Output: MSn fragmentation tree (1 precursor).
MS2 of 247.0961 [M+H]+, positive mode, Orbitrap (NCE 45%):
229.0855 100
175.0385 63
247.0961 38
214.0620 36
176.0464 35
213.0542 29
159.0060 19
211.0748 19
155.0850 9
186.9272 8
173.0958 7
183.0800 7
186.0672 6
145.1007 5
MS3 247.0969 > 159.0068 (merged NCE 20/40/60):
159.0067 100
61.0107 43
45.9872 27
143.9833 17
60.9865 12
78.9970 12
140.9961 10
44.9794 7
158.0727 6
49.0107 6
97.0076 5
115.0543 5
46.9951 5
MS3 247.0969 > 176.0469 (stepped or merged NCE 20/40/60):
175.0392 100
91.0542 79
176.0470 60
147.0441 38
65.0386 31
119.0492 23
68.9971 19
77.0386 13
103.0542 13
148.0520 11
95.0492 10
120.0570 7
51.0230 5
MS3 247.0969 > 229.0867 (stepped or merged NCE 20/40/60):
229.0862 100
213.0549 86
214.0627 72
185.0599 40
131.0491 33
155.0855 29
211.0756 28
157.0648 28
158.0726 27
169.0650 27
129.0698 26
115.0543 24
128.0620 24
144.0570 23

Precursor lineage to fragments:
C14H15O4+ -(C5H12O)-> C9H3O3+
C14H15O4+ -(C4H7O)-> C10H8O3+
C14H15O4+ -(H2O)-> C14H13O3+
{"formula": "C14H14O4", "smiles": "CC1(C)Oc2cc3oc(=O)ccc3cc2CC1O", "name": "Decursinol, (-)-"}
